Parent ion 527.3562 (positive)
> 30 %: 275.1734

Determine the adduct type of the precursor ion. [2M+Na]+
Elemental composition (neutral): C14H24N2O2
Give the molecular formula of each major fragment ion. 275.1734 C14H24N2NaO2+
Instrument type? Bruker timsTOF Pro 2
CE: stepped 20/40/60 eV
CCS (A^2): 230.3
